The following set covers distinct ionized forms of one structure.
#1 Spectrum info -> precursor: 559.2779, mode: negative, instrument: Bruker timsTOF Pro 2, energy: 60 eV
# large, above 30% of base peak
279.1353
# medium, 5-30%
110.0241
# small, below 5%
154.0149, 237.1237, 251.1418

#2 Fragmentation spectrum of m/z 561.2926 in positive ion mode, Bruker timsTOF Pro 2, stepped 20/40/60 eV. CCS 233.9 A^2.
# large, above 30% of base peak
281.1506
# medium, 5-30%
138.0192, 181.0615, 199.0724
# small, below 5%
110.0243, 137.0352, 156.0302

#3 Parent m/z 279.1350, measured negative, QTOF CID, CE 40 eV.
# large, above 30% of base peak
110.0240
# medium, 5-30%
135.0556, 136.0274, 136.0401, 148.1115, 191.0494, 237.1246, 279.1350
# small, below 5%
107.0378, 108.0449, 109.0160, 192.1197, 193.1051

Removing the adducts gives 280.1426 from 559.2779 as [2M-H]-; 280.1427 from 561.2926 as [2M+H]+; 280.1423 from 279.1350 as [M-H]-.
{"formula": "C14H20N2O4", "fragments": "from the [2M+H]+ precursor, 281.1506 C14H21N2O4+, 199.0724 C8H11N2O4+, 181.0615 C8H9N2O3+, 138.0192 C6H4NO3+, 110.0243 C5H4NO2+", "smiles": "CC(C)CC1COCCN1C(=O)c1cc(O)cc(O)n1"}
